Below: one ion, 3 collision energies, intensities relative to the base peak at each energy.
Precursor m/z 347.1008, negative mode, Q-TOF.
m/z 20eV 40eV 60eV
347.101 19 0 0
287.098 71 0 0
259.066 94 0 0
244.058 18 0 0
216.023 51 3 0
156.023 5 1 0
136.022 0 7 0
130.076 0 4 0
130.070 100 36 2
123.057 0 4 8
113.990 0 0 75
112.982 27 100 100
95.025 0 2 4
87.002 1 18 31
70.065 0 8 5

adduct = [M-H]-
fragments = 287.098 C14H15N4OS-, 259.066 C12H11N4OS-, 216.023 C10H6N3OS-, 130.070 C6H12NS-, 113.990 C3H2N2OS-, 87.002 C2H3N2S-
formula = C16H20N4OS2
smiles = CC1SCCN(C(=O)NCc2nnc(-c3ccccc3)s2)C1C
